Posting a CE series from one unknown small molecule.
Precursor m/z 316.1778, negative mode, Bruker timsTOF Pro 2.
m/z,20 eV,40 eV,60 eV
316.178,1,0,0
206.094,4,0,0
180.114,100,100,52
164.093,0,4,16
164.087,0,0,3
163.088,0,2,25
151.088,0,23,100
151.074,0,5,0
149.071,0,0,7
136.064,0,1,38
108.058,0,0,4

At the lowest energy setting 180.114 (C9H14N3O-) is the base peak; at the highest, 151.088 (C8H11N2O-) is.
Which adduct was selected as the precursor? [M-H]-
Annotate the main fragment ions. 180.114 C9H14N3O-; 163.088 C9H11N2O-; 151.088 C8H11N2O-
Give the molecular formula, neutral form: C16H23N5O2
Canonical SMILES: CCc1n[nH]c(=O)c(CNC(=O)NCCn2cccc2)c1CC
